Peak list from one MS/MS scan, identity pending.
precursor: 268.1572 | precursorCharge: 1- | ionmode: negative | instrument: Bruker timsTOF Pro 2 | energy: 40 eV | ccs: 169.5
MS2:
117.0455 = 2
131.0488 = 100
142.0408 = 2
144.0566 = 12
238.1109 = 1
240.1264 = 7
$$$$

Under [M-H]-, neutral M equals 268.1572 + 1.0073 = 269.1645 Da.
Mass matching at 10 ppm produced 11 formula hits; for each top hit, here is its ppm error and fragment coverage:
C15H19N5 +1.6 ppm, 94%
C12H20FN5O -2.6 ppm, 89%
C7H23N7O2S +4.0 ppm, 2%
C14H24ClN3 -5.2 ppm, 6%
C14H23NO4 +6.6 ppm, 0%
C15H19N5 was retained as the molecular formula: +1.6 ppm, RDBE 9, best fragment agreement.
Assign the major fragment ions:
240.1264 C13H14N5-, loss of ethylene (C2H4)
144.0566 C8H6N3-, loss of C7H12N2
131.0488 C7H5N3-, loss of C8H13N2
Substructures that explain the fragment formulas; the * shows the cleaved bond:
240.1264 *n1c(NCc2cc(C)nn2C)nc2ccccc21
131.0488 *Nc1nc2ccccc2n1*
Spectrum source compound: CCn1c(NCc2cc(C)nn2C)nc2ccccc21, C15H19N5.
